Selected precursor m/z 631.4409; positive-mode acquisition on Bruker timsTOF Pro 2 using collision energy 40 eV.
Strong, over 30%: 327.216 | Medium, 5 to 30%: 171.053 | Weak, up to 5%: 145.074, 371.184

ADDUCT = [2M+Na]+
NEUTRAL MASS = 304.2263
FRAGMENTS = 327.216 C17H28N4NaO+, 171.053 C8H8N2NaO+
FORMULA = C17H28N4O
SMILES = Cc1cccnc1CNC(=O)NC1CC(C)(C)NC(C)(C)C1
